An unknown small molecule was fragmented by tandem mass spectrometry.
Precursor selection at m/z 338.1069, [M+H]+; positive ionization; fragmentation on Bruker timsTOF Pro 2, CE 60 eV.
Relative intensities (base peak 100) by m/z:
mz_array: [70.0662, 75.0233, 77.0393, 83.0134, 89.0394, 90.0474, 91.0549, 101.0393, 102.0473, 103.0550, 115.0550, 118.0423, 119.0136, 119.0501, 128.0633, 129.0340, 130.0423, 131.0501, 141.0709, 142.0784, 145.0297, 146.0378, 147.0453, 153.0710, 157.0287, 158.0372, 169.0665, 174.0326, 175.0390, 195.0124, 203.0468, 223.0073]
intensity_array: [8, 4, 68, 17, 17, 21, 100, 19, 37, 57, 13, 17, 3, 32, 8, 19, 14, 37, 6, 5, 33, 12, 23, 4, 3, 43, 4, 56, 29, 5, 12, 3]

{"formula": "C16H19NO5S", "groups": "ester, sulfonamide, benzene ring, furan", "smiles": "CCOC(=O)c1oc2ccc(S(=O)(=O)NC3(C)CC3)cc2c1C", "name": "ethyl 3-methyl-5-[(1-methylcyclopropyl)sulfamoyl]-1-benzofuran-2-carboxylate"}
